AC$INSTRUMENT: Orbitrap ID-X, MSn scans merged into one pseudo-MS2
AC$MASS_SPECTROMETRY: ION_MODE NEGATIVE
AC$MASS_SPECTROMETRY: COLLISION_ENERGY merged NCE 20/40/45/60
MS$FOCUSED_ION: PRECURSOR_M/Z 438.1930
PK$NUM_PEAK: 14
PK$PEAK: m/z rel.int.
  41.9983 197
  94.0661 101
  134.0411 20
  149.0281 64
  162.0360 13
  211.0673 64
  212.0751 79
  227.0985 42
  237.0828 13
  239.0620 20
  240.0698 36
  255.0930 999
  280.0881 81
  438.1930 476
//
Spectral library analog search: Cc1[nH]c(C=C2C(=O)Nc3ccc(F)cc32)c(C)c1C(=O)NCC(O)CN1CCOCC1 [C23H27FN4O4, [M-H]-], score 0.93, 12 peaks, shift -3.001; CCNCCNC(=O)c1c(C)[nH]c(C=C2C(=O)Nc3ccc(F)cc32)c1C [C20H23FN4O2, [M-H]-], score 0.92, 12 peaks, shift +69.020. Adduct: [M-H]-. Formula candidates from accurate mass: C12H32Cl2FN9O3 (+3.1 ppm), C19H31F2NO8 (-3.4 ppm), C20H31Cl2N7 (-3.5 ppm), C23H26FN5O3 (-3.9 ppm), C18H32ClF2N5OS (+4.2 ppm); 61 CHNOPSFCl formulas within 5 ppm. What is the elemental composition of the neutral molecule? C23H26FN5O3. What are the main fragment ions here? 227.0985 C14H12FN2-; 212.0751 C13H9FN2-; 211.0673 C13H8FN2-; 94.0661 C6H8N-; 41.9983 CNO-. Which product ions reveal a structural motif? 41.9983 = cyanate. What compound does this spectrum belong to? Vorolanib. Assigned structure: Cc1[nH]c(C=C2C(=O)Nc3ccc(F)cc32)c(C)c1C(=O)NC1CCN(C(=O)N(C)C)C1.
